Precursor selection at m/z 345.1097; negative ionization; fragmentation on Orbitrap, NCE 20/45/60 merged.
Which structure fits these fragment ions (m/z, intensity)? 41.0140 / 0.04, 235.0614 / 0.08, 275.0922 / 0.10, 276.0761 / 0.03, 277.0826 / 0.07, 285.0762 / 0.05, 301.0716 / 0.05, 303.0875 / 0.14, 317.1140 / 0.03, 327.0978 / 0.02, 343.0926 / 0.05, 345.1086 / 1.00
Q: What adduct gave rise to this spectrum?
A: [M-H]-
Q: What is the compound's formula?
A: C18H14N6O2
Q: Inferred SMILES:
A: Nc1nc(N)c2nc(-c3cccc(O)c3)c(-c3cccc(O)c3)nc2n1
